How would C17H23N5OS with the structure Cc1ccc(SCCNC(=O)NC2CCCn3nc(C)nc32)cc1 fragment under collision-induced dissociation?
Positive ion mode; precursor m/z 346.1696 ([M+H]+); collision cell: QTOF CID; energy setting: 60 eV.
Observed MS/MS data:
136.0875(100)(C7H10N3+) 68.0496(22)(C4H6N+) 123.0269(22)(C7H7S+) 69.0447(7)(C3H5N2+) 79.0540(4)(C6H7+)
77.0389(3)(C6H5+) 95.0608(2)(C5H7N2+) 151.0983(2)(C7H11N4+)
CCS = 178.2
